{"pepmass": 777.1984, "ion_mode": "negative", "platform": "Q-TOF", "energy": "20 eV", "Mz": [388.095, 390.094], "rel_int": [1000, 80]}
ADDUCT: [2M-H]-
NEUTRAL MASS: 389.1030
FORMULA: C20H20ClNO5
FRAGMENTS: 388.095 C20H19ClNO5-
